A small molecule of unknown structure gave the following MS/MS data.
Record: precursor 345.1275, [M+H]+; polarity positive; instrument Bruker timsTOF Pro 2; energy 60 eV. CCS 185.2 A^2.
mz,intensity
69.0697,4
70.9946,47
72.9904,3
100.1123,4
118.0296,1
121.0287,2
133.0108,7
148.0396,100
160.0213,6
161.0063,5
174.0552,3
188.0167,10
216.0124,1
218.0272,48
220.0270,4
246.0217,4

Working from [M+H]+: M = 345.1275 - 1.0073 = 344.1202 Da.
Only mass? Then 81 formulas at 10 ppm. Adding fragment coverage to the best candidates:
C18H20N2O3S +2.2 ppm, 97%
C10H16N8O6 +2.7 ppm, 78%
C13H21ClN6OS +4.7 ppm, 93%
Preferred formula C18H20N2O3S -- +2.2 ppm, RDBE 10, strongest fragment support.
Key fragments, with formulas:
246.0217 C12H8NO3S+, loss of C6H13N
218.0272 C11H8NO2S+, loss of C7H13NO
188.0167 C10H6NOS+, loss of C8H15NO2
160.0213 C9H6NS+, loss of C9H15NO3
100.1123 C6H14N+, loss of C12H7NO3S
69.0697 C5H9+, loss of C13H12N2O3S
Product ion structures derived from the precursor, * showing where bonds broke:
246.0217 *C(=O)Cc1csc(-c2ccc3c(c2)OCO3)n1
218.0272 *Cc1csc(-c2ccc3c(c2)OCO3)n1
100.1123 *N(C)C1CCCC1
69.0697 *C1CCCC1
Output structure CN(C(=O)Cc1csc(-c2ccc3c(c2)OCO3)n1)C1CCCC1, formula C18H20N2O3S.
